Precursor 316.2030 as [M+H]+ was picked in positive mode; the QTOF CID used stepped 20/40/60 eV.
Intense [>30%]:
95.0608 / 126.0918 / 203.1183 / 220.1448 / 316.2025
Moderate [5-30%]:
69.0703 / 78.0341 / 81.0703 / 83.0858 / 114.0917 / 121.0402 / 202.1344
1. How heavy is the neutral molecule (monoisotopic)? 315.1947
2. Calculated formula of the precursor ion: C18H26N3O2+
3. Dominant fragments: 220.1448 C12H18N3O+; 203.1183 C12H15N2O+; 126.0918 C7H12NO+; 121.0402 C6H5N2O+; 95.0608 C5H7N2+
4. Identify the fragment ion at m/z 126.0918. C7H12NO+
5. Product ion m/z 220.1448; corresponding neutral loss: C6H8O
6. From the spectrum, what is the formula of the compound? C18H25N3O2
7. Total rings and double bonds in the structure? 8
8. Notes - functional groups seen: amide, pyridine
9. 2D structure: O=C(Nc1cccnc1)C1CCC(NC(=O)C2CCCC2)CC1
10. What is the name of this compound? 4-cyclopentaneamido-N-(pyridin-3-yl)cyclohexane-1-carboxamide
